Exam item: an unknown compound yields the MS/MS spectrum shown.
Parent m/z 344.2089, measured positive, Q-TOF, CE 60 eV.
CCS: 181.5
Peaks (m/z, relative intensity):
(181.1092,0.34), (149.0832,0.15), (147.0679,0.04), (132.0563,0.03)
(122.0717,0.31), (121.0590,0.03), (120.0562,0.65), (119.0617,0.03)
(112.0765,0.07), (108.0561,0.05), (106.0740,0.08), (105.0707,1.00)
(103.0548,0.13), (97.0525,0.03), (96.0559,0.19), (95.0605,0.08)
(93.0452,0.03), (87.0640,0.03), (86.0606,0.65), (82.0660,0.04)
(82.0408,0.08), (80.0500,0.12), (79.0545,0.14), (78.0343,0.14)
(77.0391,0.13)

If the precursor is [M+H]+, then M = 344.2089 - 1.0073 = 343.2016 Da.
Neutral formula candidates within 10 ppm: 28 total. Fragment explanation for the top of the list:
C15H26FN5O3 -1.0 ppm, 98%
C18H25N5O2 +2.3 ppm, 99%
C16H30N3O3P -2.5 ppm, 98%
C13H23F2N9 -8.2 ppm, 98%
C16H24F3N5 +9.4 ppm, 98%
C13H23F2N9 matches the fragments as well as C18H25N5O2; still, the formula is C18H25N5O2 (+2.3 ppm, RDBE 9).
Fragment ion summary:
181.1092 C8H13N4O+, loss of C10H13NO
149.0832 C7H9N4+, loss of C11H17NO2
122.0717 C6H8N3+, loss of C12H18N2O2
120.0562 C6H6N3+, loss of C12H20N2O2
105.0707 C8H9+, loss of C10H17N5O2
96.0559 C4H6N3+, loss of C14H20N2O2
86.0606 C4H8NO+, loss of C14H18N4O
Observed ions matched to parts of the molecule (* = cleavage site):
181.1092 *CN1CC(OC)CC1c1ncn[nH]1
149.0832 *CN1CC(*)CC1c1ncn[nH]1
105.0707 *Cc1ccccc1C
96.0559 *CC(*)c1ncn[nH]1
Spectrum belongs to 2-[(2S,4R)-4-methoxy-2-(1H-1,2,4-triazol-5-yl)pyrrolidin-1-yl]-N-methyl-N-[(2-methylphenyl)methyl]acetamide (C18H25N5O2); structure given as COC1CC(c2ncn[nH]2)N(CC(=O)N(C)Cc2ccccc2C)C1.
